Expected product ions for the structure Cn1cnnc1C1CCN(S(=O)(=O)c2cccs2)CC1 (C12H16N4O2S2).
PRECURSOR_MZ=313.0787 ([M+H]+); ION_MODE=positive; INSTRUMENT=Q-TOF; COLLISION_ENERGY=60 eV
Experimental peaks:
80.051:2[C5H6N+] 82.066:12[C5H8N+] 84.057:8[C3H6N3+] 97.064:4 110.072:100[C5H8N3+] 122.072:4[C6H8N3+] 124.088:10[C6H10N3+]
